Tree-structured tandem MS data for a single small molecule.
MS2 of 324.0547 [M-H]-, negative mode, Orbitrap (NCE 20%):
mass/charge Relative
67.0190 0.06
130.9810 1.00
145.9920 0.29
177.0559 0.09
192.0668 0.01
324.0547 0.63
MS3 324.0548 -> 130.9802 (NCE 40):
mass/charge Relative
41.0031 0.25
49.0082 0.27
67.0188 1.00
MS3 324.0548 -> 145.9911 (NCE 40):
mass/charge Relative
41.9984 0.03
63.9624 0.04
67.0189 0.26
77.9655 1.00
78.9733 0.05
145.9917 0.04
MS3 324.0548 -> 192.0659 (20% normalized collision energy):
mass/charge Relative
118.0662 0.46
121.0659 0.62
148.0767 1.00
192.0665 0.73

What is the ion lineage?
C14H14NO6S- -(C10H11NO3)-> C4H3O3S-
C14H14NO6S- -(C10H10O3)-> C4H4NO3S-
C14H14NO6S- -(C4H4O3S)-> C10H10NO3-
1. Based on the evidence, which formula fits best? C14H15NO6S
2. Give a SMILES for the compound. COc1cccc(CC(NS(=O)(=O)c2ccoc2)C(=O)O)c1
